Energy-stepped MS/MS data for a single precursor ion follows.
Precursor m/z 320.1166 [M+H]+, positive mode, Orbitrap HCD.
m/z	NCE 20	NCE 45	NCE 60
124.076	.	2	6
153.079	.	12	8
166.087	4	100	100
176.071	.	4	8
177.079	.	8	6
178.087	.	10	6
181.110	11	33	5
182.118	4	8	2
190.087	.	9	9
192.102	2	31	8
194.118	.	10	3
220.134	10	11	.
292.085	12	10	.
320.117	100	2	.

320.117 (C13H22NO6S+) rules the low-energy spectrum, and 166.087 (C9H12NO2+) rules the high-energy one.
1. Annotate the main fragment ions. 292.085 C11H18NO6S+; 220.134 C13H18NO2+; 192.102 C11H14NO2+; 181.110 C10H15NO2+; 178.087 C10H12NO2+; 166.087 C9H12NO2+; 153.079 C8H11NO2+
2. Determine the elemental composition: C13H21NO6S
3. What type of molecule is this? Benzene and substituted derivatives / Methoxybenzenes
4. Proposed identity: DAOS
5. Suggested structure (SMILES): CCN(CC(O)CS(=O)(=O)O)c1cc(OC)cc(OC)c1
